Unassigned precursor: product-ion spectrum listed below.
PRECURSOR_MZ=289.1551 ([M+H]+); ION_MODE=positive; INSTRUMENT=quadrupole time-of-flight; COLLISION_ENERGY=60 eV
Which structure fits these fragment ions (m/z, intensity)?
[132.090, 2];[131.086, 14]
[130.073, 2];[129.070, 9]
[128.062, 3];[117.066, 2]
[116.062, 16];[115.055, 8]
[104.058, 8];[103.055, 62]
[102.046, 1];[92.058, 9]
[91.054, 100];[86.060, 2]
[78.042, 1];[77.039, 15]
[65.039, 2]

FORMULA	C16H20N2O3
SMILES	NC(=O)C1CN(C(=O)C2(c3ccccc3)CCC2)CCO1
